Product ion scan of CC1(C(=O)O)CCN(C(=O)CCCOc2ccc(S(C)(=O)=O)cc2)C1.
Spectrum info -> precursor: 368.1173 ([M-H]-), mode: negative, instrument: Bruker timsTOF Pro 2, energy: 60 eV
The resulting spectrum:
# major [30-100%]
92.0274 [C6H4O-] 108.0220 [C6H4O2-] 155.9887 [C6H4O3S-] 171.0125 [C7H7O3S-]
# moderate [5-30%]
128.0711 [C6H10NO2-]
Ion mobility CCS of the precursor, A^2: 180.7
